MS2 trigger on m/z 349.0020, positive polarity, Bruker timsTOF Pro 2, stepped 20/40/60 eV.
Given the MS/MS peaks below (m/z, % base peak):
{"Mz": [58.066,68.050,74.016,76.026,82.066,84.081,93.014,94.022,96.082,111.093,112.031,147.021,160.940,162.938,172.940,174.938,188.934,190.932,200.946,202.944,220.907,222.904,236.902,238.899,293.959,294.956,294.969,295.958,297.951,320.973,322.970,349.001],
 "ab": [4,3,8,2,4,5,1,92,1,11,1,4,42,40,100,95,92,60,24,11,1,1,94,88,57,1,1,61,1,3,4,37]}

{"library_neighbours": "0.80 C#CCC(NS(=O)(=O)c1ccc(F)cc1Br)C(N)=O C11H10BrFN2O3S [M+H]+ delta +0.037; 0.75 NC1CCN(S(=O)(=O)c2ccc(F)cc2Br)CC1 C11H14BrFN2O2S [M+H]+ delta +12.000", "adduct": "[M+H]+", "formula": "C12H14BrFN2O2S", "precursor_ion": "C12H15BrFN2O2S+", "fragments": "293.959 C9H10BrFNO2S+; 236.902 C6H3BrFO2S+; 172.940 C6H3BrF+; 111.093 C6H11N2+; 94.022 C6H3F+; 84.081 C5H10N+; 74.016 C6H2+; 58.066 C3H8N+", "smiles": "CCN(CC(C)C#N)S(=O)(=O)c1ccc(Br)cc1F"}
